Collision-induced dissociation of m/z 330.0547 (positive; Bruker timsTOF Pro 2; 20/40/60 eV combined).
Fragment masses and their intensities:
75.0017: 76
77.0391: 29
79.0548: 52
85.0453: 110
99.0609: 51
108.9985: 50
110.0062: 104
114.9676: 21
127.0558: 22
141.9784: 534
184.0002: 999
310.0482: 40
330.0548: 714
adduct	[M+H]+
formula	C13H13F2N3OS2
fragments	310.0482 C13H13FN3OS2+; 184.0002 C6H6N3S2+; 99.0609 C6H8F+; 85.0453 C5H6F+; 79.0548 C6H7+
smiles	O=C(CC1CCCC1(F)F)Nc1nc(-c2ccsc2)ns1
